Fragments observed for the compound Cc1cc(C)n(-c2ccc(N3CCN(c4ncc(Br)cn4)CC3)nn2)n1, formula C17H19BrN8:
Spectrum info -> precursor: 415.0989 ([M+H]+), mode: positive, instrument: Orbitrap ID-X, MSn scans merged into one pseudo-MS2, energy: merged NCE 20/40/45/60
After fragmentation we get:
strong (>30%): 199.9817 [C6H7BrN3+] 216.1243 [C11H14N5+] 415.0985 [C17H20BrN8+]
medium (5-30%): 92.0368 [C5H4N2+] 107.0603 120.0555 [C6H6N3+] 134.0711 [C7H8N3+] 225.9975 [C8H9BrN3+]
